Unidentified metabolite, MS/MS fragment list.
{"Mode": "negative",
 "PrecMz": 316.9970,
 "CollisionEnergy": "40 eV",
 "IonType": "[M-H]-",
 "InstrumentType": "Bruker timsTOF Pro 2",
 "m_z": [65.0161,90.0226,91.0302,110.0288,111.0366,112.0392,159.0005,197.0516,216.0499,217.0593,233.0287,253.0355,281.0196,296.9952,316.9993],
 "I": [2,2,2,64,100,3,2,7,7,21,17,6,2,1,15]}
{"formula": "C12H9ClF2N2O2S", "smiles": "c1(C)cc(S(=O)(=O)Nc2ccncc2F)c(Cl)cc1F"}
